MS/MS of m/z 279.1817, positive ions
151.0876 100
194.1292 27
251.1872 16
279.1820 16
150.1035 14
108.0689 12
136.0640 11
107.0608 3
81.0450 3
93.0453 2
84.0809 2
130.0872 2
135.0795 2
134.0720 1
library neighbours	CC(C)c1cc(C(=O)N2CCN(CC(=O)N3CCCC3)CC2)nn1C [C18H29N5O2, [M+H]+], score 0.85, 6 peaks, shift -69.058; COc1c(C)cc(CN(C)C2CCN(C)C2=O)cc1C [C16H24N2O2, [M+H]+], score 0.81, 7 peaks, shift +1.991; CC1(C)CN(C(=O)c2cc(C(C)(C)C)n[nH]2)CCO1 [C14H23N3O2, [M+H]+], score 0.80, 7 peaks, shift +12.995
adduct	[M+H]+
neutral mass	278.1743
candidate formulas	C14H22N4O2 (+0.5 ppm), C14H30OS2 (+2.2 ppm), C11H23FN4O3 (-3.6 ppm), C13H26O6 (+5.3 ppm), C13H27ClN2O2 (-6.0 ppm); 8 CHNOPSFCl formulas within 10 ppm
formula	C14H22N4O2
fragments	251.1872 C13H23N4O+; 194.1292 C10H16N3O+; 151.0876 C8H11N2O+
smiles	N1(C(=O)c2cc(C(C)C)n(C)n2)CCNC(=O)C1CC
instrument	Bruker timsTOF Pro 2
collision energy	stepped 20/40/60 eV
ccs	166.9
